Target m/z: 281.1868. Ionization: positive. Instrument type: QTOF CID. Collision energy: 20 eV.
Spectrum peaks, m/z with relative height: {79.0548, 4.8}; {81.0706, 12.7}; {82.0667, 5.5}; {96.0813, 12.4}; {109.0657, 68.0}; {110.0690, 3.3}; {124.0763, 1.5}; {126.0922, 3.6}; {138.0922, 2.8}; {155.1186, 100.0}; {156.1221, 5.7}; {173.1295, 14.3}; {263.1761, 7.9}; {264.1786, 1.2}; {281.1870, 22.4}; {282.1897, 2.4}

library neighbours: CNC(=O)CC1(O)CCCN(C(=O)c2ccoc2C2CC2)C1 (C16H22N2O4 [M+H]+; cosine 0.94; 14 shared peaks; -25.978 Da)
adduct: [M+H]+
neutral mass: 280.1787
formula: C15H24N2O3
rdbe: 5
smiles: CNC(=O)CC1(O)CCCN(C(=O)C(C)=C2CCC2)C1
name: 2-[1-(2-cyclobutylidenepropanoyl)-3-hydroxypiperidin-3-yl]-N-methylacetamide
